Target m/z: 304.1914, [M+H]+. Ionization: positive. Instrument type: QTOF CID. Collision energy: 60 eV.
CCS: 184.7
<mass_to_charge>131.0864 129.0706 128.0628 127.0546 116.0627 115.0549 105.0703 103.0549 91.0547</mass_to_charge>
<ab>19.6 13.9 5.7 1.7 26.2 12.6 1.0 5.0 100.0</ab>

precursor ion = C18H26NO3+
formula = C18H25NO3
smiles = O=C(CCOC1CCOCC1)NC1CC(c2ccccc2)C1
